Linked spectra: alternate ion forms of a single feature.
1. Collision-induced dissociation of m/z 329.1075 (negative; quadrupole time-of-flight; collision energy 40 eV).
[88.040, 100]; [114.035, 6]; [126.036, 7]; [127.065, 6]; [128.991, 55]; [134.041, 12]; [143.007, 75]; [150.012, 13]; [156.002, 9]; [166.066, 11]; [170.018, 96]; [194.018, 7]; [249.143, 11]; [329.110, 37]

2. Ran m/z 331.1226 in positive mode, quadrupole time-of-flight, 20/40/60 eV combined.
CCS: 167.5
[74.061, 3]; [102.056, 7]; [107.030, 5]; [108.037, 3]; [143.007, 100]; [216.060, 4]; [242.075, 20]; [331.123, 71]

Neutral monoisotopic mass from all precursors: 330.1148 from 329.1075 as [M-H]-, 330.1153 from 331.1226 as [M+H]+.
Q: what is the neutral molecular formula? C15H20ClFN2O3. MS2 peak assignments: from the [M-H]- precursor, 170.018 C8H6ClFN-, 150.012 C8H5ClN-, 143.007 C7H5ClF-, 128.991 C6H3ClF-, 88.040 C3H6NO2-. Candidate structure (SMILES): CN(CC(=O)O)CC1CN(Cc2ccc(Cl)c(F)c2)CCO1.
